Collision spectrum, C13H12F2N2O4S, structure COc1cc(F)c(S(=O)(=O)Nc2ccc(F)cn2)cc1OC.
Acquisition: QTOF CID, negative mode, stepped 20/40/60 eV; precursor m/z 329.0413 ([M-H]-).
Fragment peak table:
HIGH: 309.0353 [C13H10FN2O4S-]
MID: 111.0364 [C5H4FN2-]	160.0200	167.0244	187.0308	195.0196	215.0261	229.0413	249.0139 [C11H6FN2O2S-]	250.0562	293.0054 [C12H6FN2O4S-]	329.0414 [C13H11F2N2O4S-]
